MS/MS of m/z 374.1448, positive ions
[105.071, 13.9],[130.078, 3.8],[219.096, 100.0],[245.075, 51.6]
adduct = [M+H]+
neutral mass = 373.1373
formula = C18H20FN5OS
groups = urea; benzene ring; pyrazole; thiazole
smiles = Cc1cccc(Cc2sc(NC(=O)Nc3cnn(CCF)c3)nc2C)c1
instrument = Bruker timsTOF Pro 2
collision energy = 40 eV
ccs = 193.3
